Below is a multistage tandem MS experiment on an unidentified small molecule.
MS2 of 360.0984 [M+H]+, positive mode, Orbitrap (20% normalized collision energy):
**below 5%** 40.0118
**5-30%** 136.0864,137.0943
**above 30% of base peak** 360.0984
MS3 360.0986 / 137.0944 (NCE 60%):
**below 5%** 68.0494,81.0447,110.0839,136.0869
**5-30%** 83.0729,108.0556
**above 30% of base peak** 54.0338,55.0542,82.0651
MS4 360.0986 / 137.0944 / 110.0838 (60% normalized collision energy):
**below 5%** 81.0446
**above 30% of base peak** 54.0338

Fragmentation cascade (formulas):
C15H17F3N3O2S+, minus C8H6F3O2S gives C7H11N3+, minus CHN gives C6H10N2+
Q: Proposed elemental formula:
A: C15H16F3N3O2S
Q: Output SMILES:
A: C(c1ccc(S(=O)(=O)Nc2cnn3c2CCCC3)cc1)C(F)(F)F
